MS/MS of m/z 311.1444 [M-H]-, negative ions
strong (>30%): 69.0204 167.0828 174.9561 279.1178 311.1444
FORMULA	C15H24N2O3S
FRAGMENTS	279.1178 C14H19N2O2S-, 167.0828 C8H11N2O2-
SMILES	COC1(CNC(=O)CCc2c(C)noc2C)CCSCC1
INSTRUMENT	Orbitrap ID-X
COLLISION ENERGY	NCE 20
